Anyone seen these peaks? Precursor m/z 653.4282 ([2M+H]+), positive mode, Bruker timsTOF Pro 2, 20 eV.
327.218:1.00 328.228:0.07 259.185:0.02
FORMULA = C19H26N4O
PRECURSOR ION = C38H53N8O2+
FRAGMENTS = 327.218 C19H27N4O+
RDBE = 9
